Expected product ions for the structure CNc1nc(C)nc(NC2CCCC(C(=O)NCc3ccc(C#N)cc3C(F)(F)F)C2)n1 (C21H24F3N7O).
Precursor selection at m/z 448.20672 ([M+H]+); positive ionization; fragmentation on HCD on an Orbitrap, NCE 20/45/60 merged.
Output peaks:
strong (>30%): 140.09294 [C5H10N5+] 184.03698 [C9H5F3N+] 248.15057 [C12H18N5O+] 448.20649 [C21H25F3N7O+]
medium (5-30%): 55.05411 [C4H7+] 57.04461 59.06023 81.06965 [C6H9+] 82.03975 166.07248 207.09129 [C14H11N2+] 208.09500 309.12105 [C16H16F3N2O+]
weak (<5%): 83.08533 [C6H11+] 99.06631 162.03505 181.08409 190.06506 220.15574 [C11H18N5+]
